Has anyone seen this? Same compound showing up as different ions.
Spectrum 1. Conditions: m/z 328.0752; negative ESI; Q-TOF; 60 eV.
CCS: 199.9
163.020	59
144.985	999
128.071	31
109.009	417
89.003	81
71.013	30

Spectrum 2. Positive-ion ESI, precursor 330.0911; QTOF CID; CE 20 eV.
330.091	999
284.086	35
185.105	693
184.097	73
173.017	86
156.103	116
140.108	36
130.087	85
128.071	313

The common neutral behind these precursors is 329.0825 from 328.0752 as [M-H]-, 329.0838 from 330.0911 as [M+H]+.
Formula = C15H17ClFNO4
Fragments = from the [M-H]- precursor, 163.020 C9H4FO2-, 144.985 C9H2Cl-, 128.071 C6H10NO2-, 109.009 C6H2FO-, 89.003 C6HO-
Smiles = CC(Oc1ccc(F)cc1Cl)C(=O)N1CCC(C(=O)O)CC1
Name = 1-[2-(2-chloro-4-fluorophenoxy)propanoyl]piperidine-4-carboxylic acid
